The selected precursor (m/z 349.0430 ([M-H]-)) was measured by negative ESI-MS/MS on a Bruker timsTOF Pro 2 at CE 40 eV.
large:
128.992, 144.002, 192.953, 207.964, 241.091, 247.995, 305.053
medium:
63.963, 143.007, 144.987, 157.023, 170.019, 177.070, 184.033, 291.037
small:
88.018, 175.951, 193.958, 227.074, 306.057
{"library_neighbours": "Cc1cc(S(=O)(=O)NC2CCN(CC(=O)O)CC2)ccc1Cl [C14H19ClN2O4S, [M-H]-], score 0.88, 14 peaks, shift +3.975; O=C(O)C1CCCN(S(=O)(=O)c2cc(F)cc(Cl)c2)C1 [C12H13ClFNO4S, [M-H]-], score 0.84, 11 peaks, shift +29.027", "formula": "C13H16ClFN2O4S", "fragments": "305.053 C12H15ClFN2O2S-; 207.964 C6H4ClFNO2S-; 192.953 C6H3ClFO2S-", "smiles": "O=C(O)CN1CCC(NS(=O)(=O)c2cc(F)cc(Cl)c2)CC1"}
